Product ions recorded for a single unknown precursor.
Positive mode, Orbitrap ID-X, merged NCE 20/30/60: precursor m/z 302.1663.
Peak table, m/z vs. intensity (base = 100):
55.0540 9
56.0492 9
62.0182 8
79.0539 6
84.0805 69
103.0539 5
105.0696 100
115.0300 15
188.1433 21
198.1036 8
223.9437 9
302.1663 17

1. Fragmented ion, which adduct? [M+H]+
2. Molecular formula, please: C17H20FN3O
3. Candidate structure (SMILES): N1(C(C)c2ccccc2)CCC(Oc2ncc(F)cn2)CC1
